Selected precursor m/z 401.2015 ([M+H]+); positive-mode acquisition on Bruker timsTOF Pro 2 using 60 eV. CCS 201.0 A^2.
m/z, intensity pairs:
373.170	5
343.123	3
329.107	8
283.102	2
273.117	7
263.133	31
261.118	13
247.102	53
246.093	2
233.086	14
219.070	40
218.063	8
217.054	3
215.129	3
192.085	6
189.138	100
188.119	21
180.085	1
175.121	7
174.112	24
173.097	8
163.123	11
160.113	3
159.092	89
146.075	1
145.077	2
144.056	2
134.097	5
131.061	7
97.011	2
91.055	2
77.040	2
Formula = C21H28N4O2S
Smiles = CCN(CC)c1ccc(-c2nnc(SCC3CC4(CCC4)C(=O)O3)n2C)cc1
